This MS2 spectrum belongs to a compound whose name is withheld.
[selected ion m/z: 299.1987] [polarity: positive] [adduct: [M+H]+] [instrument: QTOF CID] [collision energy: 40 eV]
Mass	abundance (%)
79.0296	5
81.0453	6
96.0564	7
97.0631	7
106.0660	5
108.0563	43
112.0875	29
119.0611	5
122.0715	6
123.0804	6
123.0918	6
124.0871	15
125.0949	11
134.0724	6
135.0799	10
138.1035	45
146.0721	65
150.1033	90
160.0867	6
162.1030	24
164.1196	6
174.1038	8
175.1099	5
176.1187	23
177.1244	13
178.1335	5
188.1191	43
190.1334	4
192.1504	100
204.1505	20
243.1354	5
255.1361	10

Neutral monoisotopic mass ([M+H]+): 299.1987 - 1.0073 = 298.1914 Da
Got 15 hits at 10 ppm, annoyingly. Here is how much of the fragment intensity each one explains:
C13H23FN6O -1.1 ppm, 80%
C16H22N6 +2.8 ppm, 98%
C20H26O2 -6.2 ppm, 84%
The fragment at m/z 123.0918 argues against C20H26O2, since only C16H22N6 gives a fit, namely C7H11N2+.
Most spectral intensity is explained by C16H22N6; it sits at +2.8 ppm with RDBE 9.
Product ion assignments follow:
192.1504 C11H18N3+, loss of C5H5N3
188.1191 C11H14N3+, loss of C5H9N3
150.1033 C8H12N3+, loss of C8H11N3
146.0721 C8H8N3+, loss of C8H15N3
138.1035 C7H12N3+, loss of C9H11N3
Fragment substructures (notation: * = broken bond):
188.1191 *C1CN(c2cnccn2)CC1C1CC1
146.0721 *C1CN(c2cnccn2)CC1*
138.1035 *CC(*)c1nc(C(C)C)n[nH]1
Pretty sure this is 2-[(3R,4R)-3-cyclopropyl-4-[3-(propan-2-yl)-1H-1,2,4-triazol-5-yl]pyrrolidin-1-yl]pyrazine, C16H22N6, SMILES CC(C)c1n[nH]c(C2CN(c3cnccn3)CC2C2CC2)n1.
